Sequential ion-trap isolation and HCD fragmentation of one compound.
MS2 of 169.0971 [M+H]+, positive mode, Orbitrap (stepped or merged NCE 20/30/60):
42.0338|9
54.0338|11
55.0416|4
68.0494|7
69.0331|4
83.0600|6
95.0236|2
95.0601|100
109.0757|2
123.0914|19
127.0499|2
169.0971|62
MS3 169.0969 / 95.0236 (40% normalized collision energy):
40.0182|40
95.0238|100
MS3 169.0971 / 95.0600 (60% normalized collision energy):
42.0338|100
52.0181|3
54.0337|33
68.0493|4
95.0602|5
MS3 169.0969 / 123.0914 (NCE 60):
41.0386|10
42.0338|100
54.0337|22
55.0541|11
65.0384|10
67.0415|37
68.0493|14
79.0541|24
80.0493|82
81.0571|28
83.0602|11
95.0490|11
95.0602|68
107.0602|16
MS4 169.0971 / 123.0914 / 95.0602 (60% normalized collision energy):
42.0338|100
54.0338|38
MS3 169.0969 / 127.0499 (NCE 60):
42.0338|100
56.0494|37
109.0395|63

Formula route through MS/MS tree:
C8H13N2O2+, minus C3H6O2 gives C5H7N2+
C8H13N2O2+, minus CH2O2 gives C7H11N2+, minus C2H4 gives C5H7N2+
C8H13N2O2+, minus C3H6 gives C5H7N2O2+
FORMULA: C8H12N2O2
SMILES: Cn1cc(CC(C)C(=O)O)cn1
